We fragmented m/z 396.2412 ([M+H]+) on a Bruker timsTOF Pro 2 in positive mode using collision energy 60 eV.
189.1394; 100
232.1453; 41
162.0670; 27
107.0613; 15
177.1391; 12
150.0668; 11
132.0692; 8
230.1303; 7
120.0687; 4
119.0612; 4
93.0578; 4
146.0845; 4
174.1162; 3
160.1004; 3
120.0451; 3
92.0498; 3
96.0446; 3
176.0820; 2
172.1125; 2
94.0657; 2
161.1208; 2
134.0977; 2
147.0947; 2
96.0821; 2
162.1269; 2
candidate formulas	C14H34ClN9S (-1.8 ppm), C16H35Cl2N7 (+2.1 ppm), C17H35FN3O4P (-2.5 ppm), C22H29N5O2 (+4.6 ppm), C17H30ClN9 (+6.7 ppm); 37 CHNOPSFCl formulas within 10 ppm
formula	C22H29N5O2
precursor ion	C22H30N5O2+
smiles	O=C(NCc1ccc(N2CCCCCC2)nc1)N1CCC(Oc2cccnc2)C1
